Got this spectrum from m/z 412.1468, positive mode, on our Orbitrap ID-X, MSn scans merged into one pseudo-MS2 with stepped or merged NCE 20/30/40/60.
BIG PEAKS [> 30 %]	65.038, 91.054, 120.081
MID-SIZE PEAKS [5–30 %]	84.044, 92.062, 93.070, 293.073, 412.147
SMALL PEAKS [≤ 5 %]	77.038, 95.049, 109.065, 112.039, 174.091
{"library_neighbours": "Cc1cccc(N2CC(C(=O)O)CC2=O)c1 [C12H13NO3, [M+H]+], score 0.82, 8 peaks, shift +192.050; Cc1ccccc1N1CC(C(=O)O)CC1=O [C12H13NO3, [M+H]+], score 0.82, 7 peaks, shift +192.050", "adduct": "[M+H]+", "formula": "C22H19F2N3O3", "precursor_ion": "C22H20F2N3O3+", "fragments": "293.073 C14H11F2N2O3+, 120.081 C8H10N+, 112.039 C5H6NO2+, 93.070 C7H9+, 91.054 C7H7+, 84.044 C4H6NO+, 77.038 C6H5+", "diagnostic_ions": "77.038 = phenyl", "smiles": "Cc1ccc(N2CC(C(=O)NCc3cc(-c4ccc(F)cc4F)on3)CC2=O)cc1"}
